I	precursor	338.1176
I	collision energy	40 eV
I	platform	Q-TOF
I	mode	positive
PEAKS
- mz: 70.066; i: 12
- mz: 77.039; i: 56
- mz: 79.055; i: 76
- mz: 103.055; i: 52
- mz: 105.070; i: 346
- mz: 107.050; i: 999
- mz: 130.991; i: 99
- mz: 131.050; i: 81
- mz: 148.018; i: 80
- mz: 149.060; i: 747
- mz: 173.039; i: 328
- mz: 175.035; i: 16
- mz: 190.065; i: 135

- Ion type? [M+H]+
- Provide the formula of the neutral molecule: C15H19N3O4S
- 2D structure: c1cc(CC(=O)O)ccc1CNS(=O)(=O)c1cn(C(C)C)cn1
